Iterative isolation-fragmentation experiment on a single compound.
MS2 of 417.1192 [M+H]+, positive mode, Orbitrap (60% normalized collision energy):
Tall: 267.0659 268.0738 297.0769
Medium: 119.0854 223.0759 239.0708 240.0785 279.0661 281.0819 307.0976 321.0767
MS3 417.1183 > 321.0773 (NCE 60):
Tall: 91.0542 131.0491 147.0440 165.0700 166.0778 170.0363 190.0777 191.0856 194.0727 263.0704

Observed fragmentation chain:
C21H21O9+ -(C2H8O4)-> C19H13O5+
Which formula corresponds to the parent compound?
C21H20O9
Structure, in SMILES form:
C1(c2c(O)ccc3c(=O)c(-c4ccc(O)cc4)coc23)OC(CO)C(O)C(O)C1O
Exam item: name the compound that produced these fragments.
Puerarin
Which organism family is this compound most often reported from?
Fabaceae
